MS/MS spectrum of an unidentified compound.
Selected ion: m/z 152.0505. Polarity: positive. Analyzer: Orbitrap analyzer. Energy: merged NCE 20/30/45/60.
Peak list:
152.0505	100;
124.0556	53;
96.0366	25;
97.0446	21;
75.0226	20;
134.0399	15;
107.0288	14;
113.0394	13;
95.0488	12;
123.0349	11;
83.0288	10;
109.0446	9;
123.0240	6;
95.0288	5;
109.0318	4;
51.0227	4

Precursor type [M+H-H2O]+; M(neutral) = 152.0505 + 17.0033 = 169.0538 Da.
Even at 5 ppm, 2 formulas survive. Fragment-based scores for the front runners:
C8H8FNO2 -0.7 ppm, 95%
The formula C8H8FNO2 best accounts for the observed fragments, at -0.7 ppm and RDBE 5.
Identify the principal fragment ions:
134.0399 C8H5FN+, loss of water (H2O)
124.0556 C7H7FN+, loss of carbon monoxide (CO)
113.0394 C6H6FO+, loss of C2HN
107.0288 C7H4F+, loss of CH3NO
97.0446 C6H6F+, loss of C2HNO
96.0366 C6H5F+, loss of C2H2NO
75.0226 C6H3+, loss of C2H4FNO
All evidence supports C8H8FNO2 with the connectivity CNc1ccc(F)cc1C(=O)O.
